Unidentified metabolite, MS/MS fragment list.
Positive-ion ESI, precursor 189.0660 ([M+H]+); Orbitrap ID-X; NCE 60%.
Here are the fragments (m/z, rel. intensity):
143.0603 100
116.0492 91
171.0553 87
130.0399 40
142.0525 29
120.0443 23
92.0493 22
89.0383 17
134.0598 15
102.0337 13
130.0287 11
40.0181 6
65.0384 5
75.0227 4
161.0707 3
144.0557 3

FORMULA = C10H8N2O2
SMILES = O=C(O)c1ccccc1-c1ncc[nH]1
NAME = 2-(1H-imidazol-2-yl)benzoic acid
